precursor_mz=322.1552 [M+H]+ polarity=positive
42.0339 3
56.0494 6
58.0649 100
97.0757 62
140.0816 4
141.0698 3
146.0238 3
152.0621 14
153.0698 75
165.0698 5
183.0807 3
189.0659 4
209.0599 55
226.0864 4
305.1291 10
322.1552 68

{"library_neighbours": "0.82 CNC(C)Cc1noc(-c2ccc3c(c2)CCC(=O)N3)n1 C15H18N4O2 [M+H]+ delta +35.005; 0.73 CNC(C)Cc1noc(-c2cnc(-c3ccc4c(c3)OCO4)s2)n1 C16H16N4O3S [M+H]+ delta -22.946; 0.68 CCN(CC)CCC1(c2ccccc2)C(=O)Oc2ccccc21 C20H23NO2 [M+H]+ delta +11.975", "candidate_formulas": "C10H21FN7O2P (+0.3 ppm), C19H19N3O2 (+0.6 ppm), C11H20F5N3O2 (+1.1 ppm); 17 CHNOPSFCl formulas within 5 ppm", "formula": "C19H19N3O2", "precursor_ion": "C19H20N3O2+", "fragments": "305.1291 C19H17N2O2+, 153.0698 C12H9+, 152.0621 C12H8+, 58.0649 C3H8N+, 56.0494 C3H6N+", "smiles": "c1cc2c(C)c(-c3nc(CC(C)NC)no3)oc2c2ccccc12", "instrument": "Orbitrap ID-X", "collision_energy": "merged NCE 20/30/60"}
